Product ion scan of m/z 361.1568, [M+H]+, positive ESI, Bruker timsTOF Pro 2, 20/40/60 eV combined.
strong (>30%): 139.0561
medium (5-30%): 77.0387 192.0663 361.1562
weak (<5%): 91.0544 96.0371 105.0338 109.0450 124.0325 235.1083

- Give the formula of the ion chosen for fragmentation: C19H22FN2O4+
- Exercise: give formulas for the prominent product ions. 139.0561 C8H8FO+, 105.0338 C7H5O+, 77.0387 C6H5+
- Assign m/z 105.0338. C7H5O+
- From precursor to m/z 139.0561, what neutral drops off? C11H14N2O3
- Molecular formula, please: C19H21FN2O4
- Substructures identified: amide, methoxy, carbamate, benzene ring, aryl fluoride
- Molecular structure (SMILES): CCOC(=O)Nc1cccc(C(=O)N(C)Cc2ccc(OC)c(F)c2)c1
